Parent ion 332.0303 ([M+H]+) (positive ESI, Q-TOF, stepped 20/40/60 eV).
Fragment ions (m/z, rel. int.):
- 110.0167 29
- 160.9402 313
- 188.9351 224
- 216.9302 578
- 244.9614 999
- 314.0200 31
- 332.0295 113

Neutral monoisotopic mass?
331.0219
Identify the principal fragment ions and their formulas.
244.9614 C9H7BrFO2+; 216.9302 C7H3BrFO2+; 160.9402 C5H3BrF+
Fragment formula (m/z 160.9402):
C5H3BrF+
Which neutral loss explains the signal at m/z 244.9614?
C4H9NO
Which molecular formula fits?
C13H15BrFNO3
Structural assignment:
O=C(NC1CC(O)C1)c1c(Br)ccc(OCC)c1F
